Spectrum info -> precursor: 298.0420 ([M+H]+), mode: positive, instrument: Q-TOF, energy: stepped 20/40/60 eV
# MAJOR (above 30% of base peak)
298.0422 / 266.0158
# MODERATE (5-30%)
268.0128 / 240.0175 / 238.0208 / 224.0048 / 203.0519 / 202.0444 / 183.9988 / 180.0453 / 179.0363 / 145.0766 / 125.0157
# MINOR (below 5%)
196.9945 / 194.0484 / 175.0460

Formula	C12H12ClN3O2S
Smiles	COC(=O)CSc1nncn1-c1ccc(C)c(Cl)c1
